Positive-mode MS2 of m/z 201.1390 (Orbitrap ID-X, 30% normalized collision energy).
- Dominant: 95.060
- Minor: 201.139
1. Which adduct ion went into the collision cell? [M+H]+
2. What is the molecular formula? C13H16N2
3. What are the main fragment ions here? 95.060 C5H7N2+
4. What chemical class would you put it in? Xylenes
5. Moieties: benzene ring; imidazole
6. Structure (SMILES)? Cc1cccc(C(C)c2cnc[nH]2)c1C
